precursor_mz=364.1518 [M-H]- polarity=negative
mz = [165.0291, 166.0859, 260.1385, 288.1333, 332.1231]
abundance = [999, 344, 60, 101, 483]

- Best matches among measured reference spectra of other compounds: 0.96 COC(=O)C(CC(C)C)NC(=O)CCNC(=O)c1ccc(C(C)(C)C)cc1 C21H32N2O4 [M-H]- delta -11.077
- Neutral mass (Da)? 365.1587
- Candidate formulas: C23H21F2NO (-0.1 ppm), C17H23N3O6 (+1.1 ppm), C13H27F4N3S2 (+2.3 ppm), C15H28NO7P (-3.5 ppm), C12H23F4N3O5 (+4.6 ppm); 35 CHNOPSFCl formulas within 5 ppm
- From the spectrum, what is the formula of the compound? C17H23N3O6
- Structure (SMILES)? COC(=O)C(CC(C)C)NC(=O)CCNC(=O)c1ccc([N+](=O)[O-])cc1
- Instrument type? Orbitrap ID-X
- CE: NCE 15
